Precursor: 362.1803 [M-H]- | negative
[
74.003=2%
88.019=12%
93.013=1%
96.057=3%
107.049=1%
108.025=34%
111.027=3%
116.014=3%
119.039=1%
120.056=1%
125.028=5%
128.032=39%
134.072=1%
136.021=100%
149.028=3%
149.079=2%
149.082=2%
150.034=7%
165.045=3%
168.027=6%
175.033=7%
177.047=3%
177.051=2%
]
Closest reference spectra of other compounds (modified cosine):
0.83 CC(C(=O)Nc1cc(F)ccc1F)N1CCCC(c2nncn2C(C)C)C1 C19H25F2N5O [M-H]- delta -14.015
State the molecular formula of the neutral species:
C18H23F2N5O
Translate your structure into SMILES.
c1(F)ccc(F)cc1NC(=O)CN1CCCC(c2nncn2C(C)C)C1
Instrument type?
Bruker timsTOF Pro 2
CE:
60 eV
Collision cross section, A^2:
181.1
